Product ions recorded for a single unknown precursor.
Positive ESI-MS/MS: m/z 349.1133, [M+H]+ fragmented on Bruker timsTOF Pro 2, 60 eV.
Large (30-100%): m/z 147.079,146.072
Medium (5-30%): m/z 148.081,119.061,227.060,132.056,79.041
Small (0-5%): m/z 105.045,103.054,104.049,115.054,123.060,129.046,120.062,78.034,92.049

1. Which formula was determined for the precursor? C16H18FN4O2S+
2. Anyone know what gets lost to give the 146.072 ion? C8H10FNO2S
3. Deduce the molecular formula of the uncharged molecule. C16H17FN4O2S
4. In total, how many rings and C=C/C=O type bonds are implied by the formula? 10
5. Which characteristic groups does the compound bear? sulfonamide, benzene ring, pyridine, pyrazole, aryl fluoride
6. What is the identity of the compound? N-[1-(4-fluorophenyl)ethyl]-1,3-dimethyl-1H-pyrazolo[3,4-b]pyridine-5-sulfonamide
7. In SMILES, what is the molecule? Cc1nn(C)c2ncc(S(=O)(=O)NC(C)c3ccc(F)cc3)cc12
